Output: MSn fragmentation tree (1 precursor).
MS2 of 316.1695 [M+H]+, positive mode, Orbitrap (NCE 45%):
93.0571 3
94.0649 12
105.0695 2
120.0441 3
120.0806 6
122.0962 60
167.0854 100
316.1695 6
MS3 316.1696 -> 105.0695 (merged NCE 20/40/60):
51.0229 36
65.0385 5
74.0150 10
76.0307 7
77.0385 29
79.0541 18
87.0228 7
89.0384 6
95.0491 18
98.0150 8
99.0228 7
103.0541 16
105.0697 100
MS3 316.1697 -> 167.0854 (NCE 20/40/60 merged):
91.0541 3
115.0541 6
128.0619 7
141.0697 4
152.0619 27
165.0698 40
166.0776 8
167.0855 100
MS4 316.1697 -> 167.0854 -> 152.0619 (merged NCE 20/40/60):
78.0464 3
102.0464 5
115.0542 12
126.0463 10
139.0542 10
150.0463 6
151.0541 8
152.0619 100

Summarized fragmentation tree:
C22H22NO+ -(C14H13NO)-> C8H9+
C22H22NO+ -(C9H11NO)-> C13H11+ -(CH3)-> C12H8+
1. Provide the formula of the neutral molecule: C22H21NO
2. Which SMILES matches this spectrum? CCN(C(=O)Cc1ccc(-c2ccccc2)cc1)c1ccccc1
